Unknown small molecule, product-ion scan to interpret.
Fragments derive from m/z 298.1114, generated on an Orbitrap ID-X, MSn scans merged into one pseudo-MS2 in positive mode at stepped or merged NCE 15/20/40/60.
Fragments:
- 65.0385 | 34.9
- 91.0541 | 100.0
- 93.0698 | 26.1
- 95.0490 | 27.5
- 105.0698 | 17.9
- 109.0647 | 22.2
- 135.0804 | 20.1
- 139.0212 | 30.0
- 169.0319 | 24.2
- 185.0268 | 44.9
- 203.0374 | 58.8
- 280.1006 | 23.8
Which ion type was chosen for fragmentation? [M+H]+
Molecular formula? C14H19NO4S
Candidate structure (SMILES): COc1ccc(C)cc1S(=O)(=O)N1CC(O)(C2CC2)C1
Name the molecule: 3-cyclopropyl-1-(2-methoxy-5-methylbenzenesulfonyl)azetidin-3-ol
